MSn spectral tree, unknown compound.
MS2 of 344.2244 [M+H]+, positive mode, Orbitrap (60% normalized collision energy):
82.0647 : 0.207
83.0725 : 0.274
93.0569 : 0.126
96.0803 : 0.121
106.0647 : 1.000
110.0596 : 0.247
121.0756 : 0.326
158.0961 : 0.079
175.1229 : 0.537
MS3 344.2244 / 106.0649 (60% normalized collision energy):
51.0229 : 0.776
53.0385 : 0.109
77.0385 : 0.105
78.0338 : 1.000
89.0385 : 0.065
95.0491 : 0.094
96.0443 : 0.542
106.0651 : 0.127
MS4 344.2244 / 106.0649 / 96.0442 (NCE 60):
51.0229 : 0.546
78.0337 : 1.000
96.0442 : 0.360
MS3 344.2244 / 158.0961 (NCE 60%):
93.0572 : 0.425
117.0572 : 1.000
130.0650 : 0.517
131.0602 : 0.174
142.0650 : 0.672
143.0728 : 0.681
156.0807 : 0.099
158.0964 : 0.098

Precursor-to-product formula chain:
C19H27FN5+, minus C12H19FN4 gives C7H8N+
C19H27FN5+, minus C8H15FN4 gives C11H12N+
1. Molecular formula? C19H26FN5
2. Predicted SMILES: CC(C)c1ncnc(N(C)C2CCCN(Cc3ccccn3)C2)c1F
